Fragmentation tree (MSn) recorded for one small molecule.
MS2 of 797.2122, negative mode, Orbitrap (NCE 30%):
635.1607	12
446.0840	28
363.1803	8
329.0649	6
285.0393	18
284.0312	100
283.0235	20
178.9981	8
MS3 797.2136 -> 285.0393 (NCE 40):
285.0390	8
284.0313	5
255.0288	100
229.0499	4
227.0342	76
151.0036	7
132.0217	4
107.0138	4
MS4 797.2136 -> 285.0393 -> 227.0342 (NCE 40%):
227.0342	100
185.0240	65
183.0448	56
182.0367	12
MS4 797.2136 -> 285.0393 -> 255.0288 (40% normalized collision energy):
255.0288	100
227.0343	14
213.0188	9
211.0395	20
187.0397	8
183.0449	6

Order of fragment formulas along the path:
C35H41O21- -(C20H32O15)-> C15H9O6- -(C2H2O2)-> C13H7O4-
C35H41O21- -(C20H32O15)-> C15H9O6- -(CH2O)-> C14H7O5-
Fragmented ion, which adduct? [M-H]-. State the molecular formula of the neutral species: C35H42O21. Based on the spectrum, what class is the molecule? Flavonoid glycosides. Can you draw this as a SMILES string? OC1C(CO)OC(Oc2cc(O)c3c(=O)c(OC4OC(COC(C)=O)C(O)C(O)C4OC4OC(C)C(O)C(O)C4O)c(-c4ccc(O)cc4)oc3c2)C(O)C1O.
